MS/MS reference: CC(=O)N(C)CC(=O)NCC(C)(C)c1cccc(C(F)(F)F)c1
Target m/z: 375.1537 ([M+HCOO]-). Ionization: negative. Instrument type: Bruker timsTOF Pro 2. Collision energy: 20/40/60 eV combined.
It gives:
{"mz_array": [329.149,187.071,287.138,187.077,167.071,167.067], "intensity_array": [100,29,14,9,8,6], "assignment": ["C16H20F3N2O2-","","C14H18F3N2O-","","","C10H9F2-"]}
CCS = 187.2
